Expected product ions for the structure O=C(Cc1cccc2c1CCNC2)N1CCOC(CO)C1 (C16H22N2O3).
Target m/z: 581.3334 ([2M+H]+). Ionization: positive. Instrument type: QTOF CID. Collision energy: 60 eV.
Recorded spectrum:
{"mz_values": [88.075, 100.077, 116.072, 117.071, 118.087, 129.070, 131.085, 146.098, 157.063, 174.091, 234.148, 256.134, 262.145, 274.143, 291.170], "intensity_values": [8, 8, 37, 14, 100, 78, 12, 26, 9, 26, 5, 5, 10, 27, 93]}
